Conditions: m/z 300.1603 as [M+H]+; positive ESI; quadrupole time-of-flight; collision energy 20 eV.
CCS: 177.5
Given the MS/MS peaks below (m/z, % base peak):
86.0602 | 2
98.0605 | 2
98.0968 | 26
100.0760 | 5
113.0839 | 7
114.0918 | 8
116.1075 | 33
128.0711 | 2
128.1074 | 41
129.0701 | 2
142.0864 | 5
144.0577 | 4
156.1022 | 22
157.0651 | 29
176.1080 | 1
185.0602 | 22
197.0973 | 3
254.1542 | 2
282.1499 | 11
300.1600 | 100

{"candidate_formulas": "C18H21NO3 (+2.9 ppm), C16H18FN5 (-5.3 ppm), C13H22ClN5O (+5.8 ppm), C13H21F4NO2 (+7.3 ppm); 24 CHNOPSFCl formulas within 10 ppm", "formula": "C18H21NO3", "fragments": "157.0651 C11H9O+; 128.1074 C7H14NO+; 116.1075 C6H14NO+", "smiles": "CC1CN(C(=O)COc2ccc3ccccc3c2)CC(C)O1"}
